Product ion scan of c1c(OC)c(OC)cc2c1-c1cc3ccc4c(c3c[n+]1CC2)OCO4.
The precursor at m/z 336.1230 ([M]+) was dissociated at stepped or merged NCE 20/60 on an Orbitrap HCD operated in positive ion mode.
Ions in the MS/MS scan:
234.0917;22 262.0865;72 263.0943;75 264.1021;77 275.0947;32
290.0816;73 291.0896;47 292.0974;366 318.0764;26 320.0921;600
336.1229;1000
